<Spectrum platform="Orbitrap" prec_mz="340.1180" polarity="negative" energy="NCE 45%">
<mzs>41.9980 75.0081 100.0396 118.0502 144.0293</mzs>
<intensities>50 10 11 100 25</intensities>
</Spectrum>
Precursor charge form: [M-H]-. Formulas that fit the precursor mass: C19H19NO5 (-3.1 ppm), C8H20F4N5O3P (+3.8 ppm), C15H20F5NS (+4.7 ppm); 31 CHNOPSFCl formulas within 5 ppm. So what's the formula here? C19H19NO5. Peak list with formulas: 144.0293 C5H6NO4-; 118.0502 C4H8NO3-; 100.0396 C4H6NO2-; 41.9980 CNO-. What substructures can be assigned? carboxylic acid; methoxy; carbamate; benzene ring. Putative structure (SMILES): O=C(O)C(COC)NC(=O)OCC1c2ccccc2-c2ccccc21. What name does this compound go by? Fmoc-O-methyl-D-Ser.
